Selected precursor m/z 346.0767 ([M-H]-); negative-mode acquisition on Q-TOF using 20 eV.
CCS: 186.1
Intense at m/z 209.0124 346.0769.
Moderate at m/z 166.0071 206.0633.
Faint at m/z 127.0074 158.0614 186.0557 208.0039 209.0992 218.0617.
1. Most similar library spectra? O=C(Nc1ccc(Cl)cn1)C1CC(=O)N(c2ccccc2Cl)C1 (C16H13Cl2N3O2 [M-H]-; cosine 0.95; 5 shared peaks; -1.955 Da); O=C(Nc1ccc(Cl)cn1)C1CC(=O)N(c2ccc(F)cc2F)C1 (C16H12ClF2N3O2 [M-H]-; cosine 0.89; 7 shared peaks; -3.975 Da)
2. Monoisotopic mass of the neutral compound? 347.0837
3. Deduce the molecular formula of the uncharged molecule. C17H15ClFN3O2
4. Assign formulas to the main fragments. 209.0124 C9H6ClN2O2-; 206.0633 C11H9FNO2-; 166.0071 C8H5ClNO-
5. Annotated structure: c1c(C)ccc(N2CC(C(=O)Nc3ccc(Cl)cn3)CC2=O)c1F
6. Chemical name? N-(5-chloropyridin-2-yl)-1-(2-fluoro-4-methylphenyl)-5-oxopyrrolidine-3-carboxamide
